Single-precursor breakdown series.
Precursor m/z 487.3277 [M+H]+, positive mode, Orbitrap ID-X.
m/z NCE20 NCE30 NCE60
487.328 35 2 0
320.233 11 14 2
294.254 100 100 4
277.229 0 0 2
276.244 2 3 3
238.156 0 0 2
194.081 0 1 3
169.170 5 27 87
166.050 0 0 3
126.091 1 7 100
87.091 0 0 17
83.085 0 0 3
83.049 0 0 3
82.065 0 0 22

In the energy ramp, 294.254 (C17H32N3O+) starts as the base peak and 126.091 (C7H12NO+) ends as it.
Q: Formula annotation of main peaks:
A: 320.233 C18H30N3O2+, 294.254 C17H32N3O+, 169.170 C10H21N2+, 126.091 C7H12NO+, 87.091 C4H11N2+, 82.065 C5H8N+
Q: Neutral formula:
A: C27H42N4O4
Q: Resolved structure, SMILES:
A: CCOC(=O)c1c(C)[nH]c(C(=O)N2CCC(CC(=O)N3CCN(C4CCCCC4)CC3)CC2)c1C
